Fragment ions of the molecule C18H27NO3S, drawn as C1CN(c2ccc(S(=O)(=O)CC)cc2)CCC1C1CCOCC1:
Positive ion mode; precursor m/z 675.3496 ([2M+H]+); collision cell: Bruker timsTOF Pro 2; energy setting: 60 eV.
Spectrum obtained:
mz,intensity
106.065,3
198.060,9
217.181,2
252.106,2
338.179,100
CCS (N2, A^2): 272.4
